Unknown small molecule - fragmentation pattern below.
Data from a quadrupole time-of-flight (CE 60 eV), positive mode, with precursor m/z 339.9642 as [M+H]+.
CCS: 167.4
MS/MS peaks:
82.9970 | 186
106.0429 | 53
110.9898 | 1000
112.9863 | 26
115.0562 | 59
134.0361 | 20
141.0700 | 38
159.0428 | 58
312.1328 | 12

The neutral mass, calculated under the [M+H]+ assumption, is 339.9642 - 1.0073 = 338.9569 Da.
The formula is C13H10BrNO3S (+1.3 ppm, RDBE 9).
Identify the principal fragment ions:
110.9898 C5H3OS+, loss of C8H8BrNO2
106.0429 C7H6O+, loss of C6H5BrNO2S
Proposed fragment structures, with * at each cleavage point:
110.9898 *C(=O)c1ccsc1
Our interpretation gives 2-(4-bromophenyl)-2-[(thiophen-3-yl)formamido]acetic acid (C13H10BrNO3S): c1sccc1C(=O)NC(C(=O)O)c1ccc(Br)cc1
